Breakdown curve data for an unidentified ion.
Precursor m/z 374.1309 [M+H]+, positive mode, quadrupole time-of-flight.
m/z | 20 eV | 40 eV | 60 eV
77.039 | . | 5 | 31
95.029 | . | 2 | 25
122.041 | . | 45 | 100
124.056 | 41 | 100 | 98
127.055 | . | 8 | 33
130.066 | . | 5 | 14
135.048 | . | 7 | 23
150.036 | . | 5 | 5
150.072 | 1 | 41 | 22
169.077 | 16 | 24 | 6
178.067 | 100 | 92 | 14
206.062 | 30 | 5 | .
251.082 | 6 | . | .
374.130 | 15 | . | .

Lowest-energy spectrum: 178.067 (C10H9FNO+) on top. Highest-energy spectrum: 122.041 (C7H5FN+) on top.
fragments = 178.067 C10H9FNO+; 150.072 C9H9FN+; 135.048 C8H6FN+; 130.066 C9H8N+; 127.055 C10H7+; 124.056 C7H7FN+; 122.041 C7H5FN+; 95.029 C6H4F+
formula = C22H16FN3O2
smiles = O=C1CC(c2nc(-c3ccc4ccccc4c3)no2)CN1c1ccccc1F
